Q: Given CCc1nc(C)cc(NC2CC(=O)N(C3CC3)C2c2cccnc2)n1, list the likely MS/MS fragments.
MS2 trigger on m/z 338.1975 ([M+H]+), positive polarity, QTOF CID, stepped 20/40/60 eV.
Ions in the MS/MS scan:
strong (>30%): 138.103 338.199
medium (5-30%): 91.054 117.058 118.065 121.076 145.076 164.082 173.108 201.103 253.146
weak (<5%): 83.060 116.050 123.079 131.062 150.103 159.092 239.129 281.139
